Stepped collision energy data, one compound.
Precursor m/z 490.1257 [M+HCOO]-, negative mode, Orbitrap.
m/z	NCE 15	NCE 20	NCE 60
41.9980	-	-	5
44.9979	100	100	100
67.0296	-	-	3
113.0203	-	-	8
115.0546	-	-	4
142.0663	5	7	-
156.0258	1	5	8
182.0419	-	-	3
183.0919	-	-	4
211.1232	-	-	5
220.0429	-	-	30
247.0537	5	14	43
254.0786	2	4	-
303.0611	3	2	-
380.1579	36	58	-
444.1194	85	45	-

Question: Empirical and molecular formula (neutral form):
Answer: C22H21F2N3O3S
Question: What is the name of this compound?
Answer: (3,5-DIFLUOROPHENYL)[4-(4-METHYL-1,1-DIOXIDO-5-PHENYL-3-ISOTHIAZOLYL)-1,4-DIAZEPAN-1-YL]METHANONE
Question: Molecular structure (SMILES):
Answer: CC1=C(c2ccccc2)S(=O)(=O)N=C1N1CCCN(C(=O)c2cc(F)cc(F)c2)CC1
